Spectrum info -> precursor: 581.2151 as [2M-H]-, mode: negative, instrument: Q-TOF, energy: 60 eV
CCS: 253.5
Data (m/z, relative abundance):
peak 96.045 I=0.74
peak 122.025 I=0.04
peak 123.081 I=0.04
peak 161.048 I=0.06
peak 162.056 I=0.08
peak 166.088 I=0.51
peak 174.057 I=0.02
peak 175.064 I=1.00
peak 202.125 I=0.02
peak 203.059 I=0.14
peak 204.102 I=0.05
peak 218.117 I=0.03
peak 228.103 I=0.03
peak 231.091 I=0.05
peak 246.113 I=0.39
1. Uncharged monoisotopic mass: 291.1107
2. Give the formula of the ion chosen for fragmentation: C30H33N2O10-
3. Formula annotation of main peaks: 246.113 C14H16NO3-, 204.102 C12H14NO2-, 175.064 C10H9NO2-, 166.088 C9H12NO2-, 162.056 C9H8NO2-, 123.081 C8H11O-, 122.025 C6H4NO2-, 96.045 C5H6NO-
4. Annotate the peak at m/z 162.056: C9H8NO2-
5. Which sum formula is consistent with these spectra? C15H17NO5
6. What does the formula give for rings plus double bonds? 8
7. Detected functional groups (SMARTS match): carboxylic acid, amide, furan
8. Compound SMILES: c1(C(C)C)cc(C(=O)NCc2ccc(C(=O)O)o2)c(C)o1
